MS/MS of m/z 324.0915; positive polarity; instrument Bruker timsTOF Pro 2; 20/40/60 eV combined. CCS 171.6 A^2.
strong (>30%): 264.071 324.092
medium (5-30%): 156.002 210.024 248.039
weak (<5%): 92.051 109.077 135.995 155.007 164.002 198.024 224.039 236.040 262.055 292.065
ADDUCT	[M+H]+
FORMULA	C15H15ClFN3O2
SMILES	COC(=O)C1CCc2nnc(-c3ccc(Cl)cc3F)n2CC1
